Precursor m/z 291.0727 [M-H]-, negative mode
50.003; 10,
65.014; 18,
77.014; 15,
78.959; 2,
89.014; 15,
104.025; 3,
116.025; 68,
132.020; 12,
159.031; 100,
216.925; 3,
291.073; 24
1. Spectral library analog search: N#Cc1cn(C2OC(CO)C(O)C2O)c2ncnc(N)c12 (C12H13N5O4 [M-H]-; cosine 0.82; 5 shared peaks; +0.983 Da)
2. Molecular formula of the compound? C12H12N4O5
3. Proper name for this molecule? Jaspamycin
4. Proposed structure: N#Cc1cn(C2OC(CO)C(O)C2O)c2nc[nH]c(=O)c12
5. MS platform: Orbitrap ID-X, MSn scans merged into one pseudo-MS2
6. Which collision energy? stepped or merged NCE 20/30/40/60
